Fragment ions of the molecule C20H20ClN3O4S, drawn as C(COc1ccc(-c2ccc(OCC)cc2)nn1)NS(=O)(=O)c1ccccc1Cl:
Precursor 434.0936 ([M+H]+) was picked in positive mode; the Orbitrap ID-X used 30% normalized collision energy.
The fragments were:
(139.006,3)
(174.962,30) = C6H4ClO2S+
(217.097,100) = C12H13N2O2+
(218.004,84) = C8H9ClNO2S+
